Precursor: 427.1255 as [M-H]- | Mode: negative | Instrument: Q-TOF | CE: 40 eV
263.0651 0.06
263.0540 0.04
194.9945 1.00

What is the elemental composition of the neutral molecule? C18H20ClF3N6O. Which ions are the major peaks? 194.9945 C6H3ClF3N2-. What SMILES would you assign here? N1(c2ncc(C(F)(F)F)cc2Cl)CCC(C(=O)NCc2nnc3n2CCC3)CC1.
